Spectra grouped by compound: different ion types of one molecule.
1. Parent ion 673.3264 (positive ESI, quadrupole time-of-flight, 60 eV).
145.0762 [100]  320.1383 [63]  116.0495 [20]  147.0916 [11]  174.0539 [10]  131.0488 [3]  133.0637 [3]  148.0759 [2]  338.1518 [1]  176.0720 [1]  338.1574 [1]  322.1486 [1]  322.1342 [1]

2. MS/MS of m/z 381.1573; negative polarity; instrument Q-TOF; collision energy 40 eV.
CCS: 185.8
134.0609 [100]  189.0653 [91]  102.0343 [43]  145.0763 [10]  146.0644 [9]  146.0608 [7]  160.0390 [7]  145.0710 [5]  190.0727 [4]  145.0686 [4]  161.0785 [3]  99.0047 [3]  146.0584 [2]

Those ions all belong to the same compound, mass 336.1596 from 673.3264 as [2M+H]+; 336.1591 from 381.1573 as [M+HCOO]-.
- Which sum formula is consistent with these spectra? C19H20N4O2
- Main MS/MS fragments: from the [M+HCOO]- precursor, 189.0653 C10H9N2O2-; 146.0608 C9H8NO-; 145.0763 C9H9N2-; 134.0609 C8H8NO-; 102.0343 C7H4N-
- Proposed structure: CN(Cc1cccc(C#N)c1)C(=O)NCCc1cccc(C(N)=O)c1
